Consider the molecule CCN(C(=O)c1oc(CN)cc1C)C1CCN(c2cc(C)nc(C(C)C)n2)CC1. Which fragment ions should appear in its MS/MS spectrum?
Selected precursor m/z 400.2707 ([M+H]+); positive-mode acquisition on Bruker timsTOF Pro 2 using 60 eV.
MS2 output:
| m/z | rel. int. | ion |
|---|---|---|
| 164.119 | 100 | C9H14N3+ |
| 216.150 | 52 | C13H18N3+ |
| 135.092 | 26 | C8H11N2+ |
| 93.045 | 23 | C5H5N2+ |
| 218.166 | 18 | C13H20N3+ |
| 201.126 | 15 |  |
| 190.135 | 12 | C11H16N3+ |
Collision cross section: 207.0
